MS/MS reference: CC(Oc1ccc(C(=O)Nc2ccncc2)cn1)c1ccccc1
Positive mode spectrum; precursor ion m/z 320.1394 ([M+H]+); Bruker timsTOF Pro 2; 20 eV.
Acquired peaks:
95.061[26]
96.045[12]
122.024[11]
216.077[100]
320.140[37]
